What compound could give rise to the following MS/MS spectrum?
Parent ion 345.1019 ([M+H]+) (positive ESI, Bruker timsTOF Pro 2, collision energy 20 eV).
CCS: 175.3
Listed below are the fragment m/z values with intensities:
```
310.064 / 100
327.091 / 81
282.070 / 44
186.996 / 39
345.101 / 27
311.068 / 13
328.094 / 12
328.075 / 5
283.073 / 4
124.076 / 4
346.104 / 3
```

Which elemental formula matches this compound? C15H18ClFN2O4. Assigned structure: COc1cc(Cl)c(F)c(C(=O)N2CCCC(O)(CC(N)=O)C2)c1. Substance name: 2-[1-(3-chloro-2-fluoro-5-methoxybenzoyl)-3-hydroxypiperidin-3-yl]acetamide.
